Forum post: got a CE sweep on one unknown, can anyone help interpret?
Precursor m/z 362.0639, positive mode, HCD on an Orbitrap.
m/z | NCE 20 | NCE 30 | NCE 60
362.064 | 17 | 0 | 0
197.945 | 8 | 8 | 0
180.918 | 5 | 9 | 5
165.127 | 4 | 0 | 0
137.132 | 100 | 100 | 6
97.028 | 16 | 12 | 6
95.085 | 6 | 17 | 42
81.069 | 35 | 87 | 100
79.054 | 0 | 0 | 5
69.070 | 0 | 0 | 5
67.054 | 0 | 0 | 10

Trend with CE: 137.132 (C10H17+) dominant early, 81.069 (C6H9+) dominant late.
Question: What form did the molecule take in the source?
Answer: [M+H]+
Question: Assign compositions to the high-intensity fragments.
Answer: 137.132 C10H17+; 95.085 C7H11+; 81.069 C6H9+
Question: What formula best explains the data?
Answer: C15H20ClNO3S2
Question: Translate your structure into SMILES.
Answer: O=S(=O)(NC(=O)C1CCC2CCCCC2C1)c1sccc1Cl
